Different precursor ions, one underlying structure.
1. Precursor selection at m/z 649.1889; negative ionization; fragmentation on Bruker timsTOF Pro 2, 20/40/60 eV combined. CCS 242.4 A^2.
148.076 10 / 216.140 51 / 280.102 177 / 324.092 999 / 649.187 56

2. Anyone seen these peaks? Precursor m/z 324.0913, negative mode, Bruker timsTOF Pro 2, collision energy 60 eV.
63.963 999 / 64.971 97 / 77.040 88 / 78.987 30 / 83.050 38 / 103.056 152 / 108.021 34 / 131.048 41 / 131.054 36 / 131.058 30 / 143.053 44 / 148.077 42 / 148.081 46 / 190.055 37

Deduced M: 325.0981 from 649.1889 as [2M-H]-; 325.0986 from 324.0913 as [M-H]-.
Formula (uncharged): C15H19NO5S. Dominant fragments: from the [M-H]- precursor, 148.081 C6H14NOS-; 103.056 C8H7-; 77.040 C6H5-; 64.971 HO2S-; 63.963 O2S-. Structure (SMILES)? O=C(CCc1ccc(C(=O)O)cc1)NC1CCS(=O)(=O)CC1.
